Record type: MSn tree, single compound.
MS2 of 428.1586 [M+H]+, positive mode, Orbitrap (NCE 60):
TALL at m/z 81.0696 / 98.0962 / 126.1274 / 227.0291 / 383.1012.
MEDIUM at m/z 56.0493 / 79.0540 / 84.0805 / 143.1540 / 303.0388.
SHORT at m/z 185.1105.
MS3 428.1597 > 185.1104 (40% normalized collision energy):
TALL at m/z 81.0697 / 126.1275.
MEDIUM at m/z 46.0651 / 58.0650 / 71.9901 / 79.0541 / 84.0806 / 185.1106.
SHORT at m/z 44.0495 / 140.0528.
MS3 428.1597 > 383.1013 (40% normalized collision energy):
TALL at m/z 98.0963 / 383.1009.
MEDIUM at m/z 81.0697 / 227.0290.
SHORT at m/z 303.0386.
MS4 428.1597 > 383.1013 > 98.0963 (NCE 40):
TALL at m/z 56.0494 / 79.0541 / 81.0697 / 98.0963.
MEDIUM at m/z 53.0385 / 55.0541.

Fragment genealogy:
C18H24F6N3S+ -(C9H7F6N)-> C9H17N2S+
C18H24F6N3S+ -(C2H7N)-> C16H17F6N2S+ -(C10H5F6NS)-> C6H12N+
{"formula": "C18H23F6N3S", "smiles": "CN(C)C1CCCCC1NC(=S)NCc1cc(C(F)(F)F)cc(C(F)(F)F)c1"}
